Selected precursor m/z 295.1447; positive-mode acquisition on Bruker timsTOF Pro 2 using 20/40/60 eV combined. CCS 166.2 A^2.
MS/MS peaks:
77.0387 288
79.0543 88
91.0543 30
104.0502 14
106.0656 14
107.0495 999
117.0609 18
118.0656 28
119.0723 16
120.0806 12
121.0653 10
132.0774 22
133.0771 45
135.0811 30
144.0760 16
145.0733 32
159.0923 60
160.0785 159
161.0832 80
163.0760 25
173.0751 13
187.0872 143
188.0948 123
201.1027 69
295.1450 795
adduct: [M+H]+
neutral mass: 294.1368
precursor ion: C18H19N2O2+
fragments: 187.0872 C11H11N2O+, 107.0495 C7H7O+, 77.0387 C6H5+
diagnostic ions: 91.0543 = benzyl/tropylium, 77.0387 = phenyl
formula: C18H18N2O2
rdbe: 11
groups: phenol; aniline nitrogen; benzene ring
smiles: c1oc(-c2cc(NCc3cccc(O)c3)ccc2C)nc1C
